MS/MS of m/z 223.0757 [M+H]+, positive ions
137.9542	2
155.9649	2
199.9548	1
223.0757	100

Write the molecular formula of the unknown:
C15H10O2
MS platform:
Orbitrap ID-X
Collision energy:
20% (normalized)
